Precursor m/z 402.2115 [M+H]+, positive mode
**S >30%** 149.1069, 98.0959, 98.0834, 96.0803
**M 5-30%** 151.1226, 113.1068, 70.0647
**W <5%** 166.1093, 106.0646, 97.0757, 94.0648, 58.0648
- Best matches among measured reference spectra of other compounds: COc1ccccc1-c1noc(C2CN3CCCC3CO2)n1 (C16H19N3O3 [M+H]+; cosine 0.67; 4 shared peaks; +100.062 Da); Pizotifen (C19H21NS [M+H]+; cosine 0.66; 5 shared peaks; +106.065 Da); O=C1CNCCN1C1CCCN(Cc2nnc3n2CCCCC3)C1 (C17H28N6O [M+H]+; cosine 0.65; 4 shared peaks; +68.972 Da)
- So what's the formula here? C18H26F3N5O2
- Connectivity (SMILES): C1CN(Cc2nnc(C(F)(F)F)o2)CCC1OCC#CCN1CCN(C)CC1
- Which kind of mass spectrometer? Orbitrap ID-X
- Which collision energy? NCE 45%
